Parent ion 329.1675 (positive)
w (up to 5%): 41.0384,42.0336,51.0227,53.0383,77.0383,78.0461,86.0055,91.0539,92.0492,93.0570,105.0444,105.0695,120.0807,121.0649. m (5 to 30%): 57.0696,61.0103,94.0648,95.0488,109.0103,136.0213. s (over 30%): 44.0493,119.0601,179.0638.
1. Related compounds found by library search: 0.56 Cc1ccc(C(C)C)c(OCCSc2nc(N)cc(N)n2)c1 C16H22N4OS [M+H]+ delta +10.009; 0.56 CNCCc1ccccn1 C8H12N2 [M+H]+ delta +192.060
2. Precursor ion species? [M+H]+
3. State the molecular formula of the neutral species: C19H24N2OS
4. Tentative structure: CC(C)(C)c1ccc(OCCNC(=S)Nc2ccccc2)cc1
5. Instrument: Orbitrap ID-X
6. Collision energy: NCE 60%
